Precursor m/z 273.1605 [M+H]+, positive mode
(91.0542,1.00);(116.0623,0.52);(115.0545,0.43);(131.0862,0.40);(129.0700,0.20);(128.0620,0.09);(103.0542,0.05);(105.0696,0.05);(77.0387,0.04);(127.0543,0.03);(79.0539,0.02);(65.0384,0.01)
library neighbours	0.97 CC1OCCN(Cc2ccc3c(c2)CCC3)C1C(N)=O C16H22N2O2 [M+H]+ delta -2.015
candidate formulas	C7H22FN6O2P (+2.3 ppm), C16H20N2O2 (+2.7 ppm), C14H25O3P (-3.3 ppm), C9H17FN8O (+8.4 ppm); 14 CHNOPSFCl formulas within 10 ppm
formula	C16H20N2O2
precursor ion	C16H21N2O2+
fragments	131.0862 C10H11+, 129.0700 C10H9+, 128.0620 C10H8+, 116.0623 C9H8+, 115.0545 C9H7+, 105.0696 C8H9+, 103.0542 C8H7+, 91.0542 C7H7+
rdbe	8
smiles	CN1CC(C(=O)NCc2ccc3c(c2)CCC3)CC1=O
name	N-[(2,3-dihydro-1H-inden-5-yl)methyl]-1-methyl-5-oxopyrrolidine-3-carboxamide
instrument	Bruker timsTOF Pro 2
collision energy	60 eV
ccs	174.2
